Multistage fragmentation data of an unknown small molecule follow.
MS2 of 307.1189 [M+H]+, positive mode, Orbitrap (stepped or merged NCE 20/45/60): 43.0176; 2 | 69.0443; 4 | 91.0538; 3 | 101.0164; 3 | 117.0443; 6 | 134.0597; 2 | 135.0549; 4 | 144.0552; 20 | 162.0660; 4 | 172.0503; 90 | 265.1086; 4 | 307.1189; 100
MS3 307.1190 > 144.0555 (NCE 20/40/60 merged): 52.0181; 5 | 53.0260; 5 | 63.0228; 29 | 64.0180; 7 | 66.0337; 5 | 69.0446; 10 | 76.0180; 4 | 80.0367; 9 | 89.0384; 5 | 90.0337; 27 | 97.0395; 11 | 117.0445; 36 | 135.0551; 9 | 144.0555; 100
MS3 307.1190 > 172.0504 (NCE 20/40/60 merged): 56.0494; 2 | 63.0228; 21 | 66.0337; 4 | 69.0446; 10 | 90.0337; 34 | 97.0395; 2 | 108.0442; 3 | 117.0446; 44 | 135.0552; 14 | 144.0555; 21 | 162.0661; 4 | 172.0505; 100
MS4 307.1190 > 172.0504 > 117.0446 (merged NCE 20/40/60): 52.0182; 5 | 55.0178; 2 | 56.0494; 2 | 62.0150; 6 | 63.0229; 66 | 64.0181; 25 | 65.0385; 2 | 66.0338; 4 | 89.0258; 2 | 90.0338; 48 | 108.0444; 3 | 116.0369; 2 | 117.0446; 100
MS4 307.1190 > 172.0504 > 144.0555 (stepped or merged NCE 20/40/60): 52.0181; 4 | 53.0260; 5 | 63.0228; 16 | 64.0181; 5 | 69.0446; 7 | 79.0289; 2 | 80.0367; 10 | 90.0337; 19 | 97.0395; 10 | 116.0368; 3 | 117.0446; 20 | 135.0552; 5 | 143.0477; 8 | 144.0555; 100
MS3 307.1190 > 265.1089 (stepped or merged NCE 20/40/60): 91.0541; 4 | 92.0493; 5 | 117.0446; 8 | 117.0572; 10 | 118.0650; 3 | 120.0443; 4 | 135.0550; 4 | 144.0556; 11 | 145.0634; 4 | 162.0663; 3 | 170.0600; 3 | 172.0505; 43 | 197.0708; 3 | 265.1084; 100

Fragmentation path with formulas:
C17H15N4O2+ -(C9H9NO2)-> C8H6N3+
C17H15N4O2+ -(C8H9NO)-> C9H6N3O+ -(C2HNO)-> C7H5N2+
C17H15N4O2+ -(C8H9NO)-> C9H6N3O+ -(CO)-> C8H6N3+
C17H15N4O2+ -(C2H2O)-> C15H13N4O+
- Candidate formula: C17H14N4O2
- Annotated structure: CC(=O)c1cccc(NC(=O)c2ccc(-n3cccn3)nc2)c1
